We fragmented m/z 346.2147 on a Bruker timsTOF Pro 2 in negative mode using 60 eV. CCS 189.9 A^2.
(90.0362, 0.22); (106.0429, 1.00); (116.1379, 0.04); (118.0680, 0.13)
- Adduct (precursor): [M-H]-
- Formulas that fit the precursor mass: C12H29N9OS (+1.1 ppm), C19H29N3O3 (+3.1 ppm), C13H30N7O2P (+6.1 ppm), C14H29F4N3O2 (+6.9 ppm); 19 CHNOPSFCl formulas within 10 ppm
- What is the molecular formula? C19H29N3O3
- Exercise: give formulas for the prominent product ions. 118.0680 C8H8N-
- Report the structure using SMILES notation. COc1ccccc1CCNC(=O)CNC(=O)NC1CCC(C)CC1
